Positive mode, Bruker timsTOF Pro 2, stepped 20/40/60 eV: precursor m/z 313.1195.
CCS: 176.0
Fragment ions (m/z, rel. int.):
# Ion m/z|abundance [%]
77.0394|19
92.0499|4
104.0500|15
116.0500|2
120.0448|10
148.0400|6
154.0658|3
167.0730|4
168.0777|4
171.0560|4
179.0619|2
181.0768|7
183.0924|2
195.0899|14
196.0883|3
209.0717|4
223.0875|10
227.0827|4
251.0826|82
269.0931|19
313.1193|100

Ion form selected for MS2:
[M+H]+
Anyone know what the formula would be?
C17H16N2O4
Resolved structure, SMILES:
Cc1ccc(-c2nn(-c3ccccc3)cc2C(=O)OCCO)o1
Give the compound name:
2-hydroxyethyl 3-(5-methylfuran-2-yl)-1-phenyl-1H-pyrazole-4-carboxylate
